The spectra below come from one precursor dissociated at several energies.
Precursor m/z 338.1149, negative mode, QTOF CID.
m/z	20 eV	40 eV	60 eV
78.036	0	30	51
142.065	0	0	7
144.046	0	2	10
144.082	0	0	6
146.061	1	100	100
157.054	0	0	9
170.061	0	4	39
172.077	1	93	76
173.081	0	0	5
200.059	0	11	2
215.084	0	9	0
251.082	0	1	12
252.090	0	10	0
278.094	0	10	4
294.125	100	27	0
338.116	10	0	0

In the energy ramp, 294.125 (C17H16N3O2-) starts as the base peak and 146.061 (C9H8NO-) ends as it.
Adduct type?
[M-H]-
Assign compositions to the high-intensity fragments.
294.125 C17H16N3O2-, 278.094 C16H12N3O2-, 251.082 C15H11N2O2-, 200.059 C11H8N2O2-, 172.077 C11H10NO-, 170.061 C11H8NO-, 146.061 C9H8NO-, 78.036 C5H4N-
Which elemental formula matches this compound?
C18H17N3O4
Identity:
5-{[1-(2-oxo-1,2,3,4-tetrahydroquinolin-6-yl)ethyl]carbamoyl}pyridine-2-carboxylic acid
Proposed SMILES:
CC(NC(=O)c1ccc(C(=O)O)nc1)c1ccc2c(c1)CCC(=O)N2
